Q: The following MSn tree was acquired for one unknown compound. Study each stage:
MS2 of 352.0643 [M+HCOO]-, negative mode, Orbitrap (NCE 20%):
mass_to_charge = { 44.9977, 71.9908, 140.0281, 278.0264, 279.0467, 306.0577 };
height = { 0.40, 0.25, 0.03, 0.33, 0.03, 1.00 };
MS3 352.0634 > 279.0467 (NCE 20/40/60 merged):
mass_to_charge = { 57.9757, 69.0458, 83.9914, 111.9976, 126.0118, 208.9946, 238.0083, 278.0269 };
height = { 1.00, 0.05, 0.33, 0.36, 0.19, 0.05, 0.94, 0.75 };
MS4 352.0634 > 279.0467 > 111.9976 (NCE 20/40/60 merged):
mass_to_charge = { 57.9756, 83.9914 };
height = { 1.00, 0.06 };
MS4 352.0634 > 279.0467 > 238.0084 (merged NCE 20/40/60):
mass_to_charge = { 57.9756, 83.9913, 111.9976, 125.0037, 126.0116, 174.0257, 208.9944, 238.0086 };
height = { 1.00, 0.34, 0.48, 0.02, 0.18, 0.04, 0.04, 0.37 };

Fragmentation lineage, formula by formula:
C14H15ClN5O2S- -(C2H3NO2)-> C12H12ClN4S- -(C3H5)-> C9H7ClN4S-
Question: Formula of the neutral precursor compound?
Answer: C13H14ClN5S
Question: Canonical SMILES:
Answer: CCn1c(CNc2ccc(Cl)cc2)nnc1SCC#N
